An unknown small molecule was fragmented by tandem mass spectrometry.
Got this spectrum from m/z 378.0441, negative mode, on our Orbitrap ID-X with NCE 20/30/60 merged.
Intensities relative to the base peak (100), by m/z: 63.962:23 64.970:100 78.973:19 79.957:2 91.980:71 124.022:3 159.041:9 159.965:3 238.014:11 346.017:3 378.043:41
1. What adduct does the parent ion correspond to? [M-H]-
2. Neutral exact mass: 379.0524
3. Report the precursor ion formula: C15H15F3NO3S2-
4. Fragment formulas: 238.014 C11H6F2NOS-; 91.980 CH2NO2S-; 78.973 HNO2S-; 64.970 HO2S-; 63.962 O2S-
5. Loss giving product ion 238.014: C4H9FO2S
6. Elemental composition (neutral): C15H16F3NO3S2
7. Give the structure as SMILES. c1(CS(=O)(=O)NCC(OC)c2ccsc2)ccc(C(F)(F)F)cc1
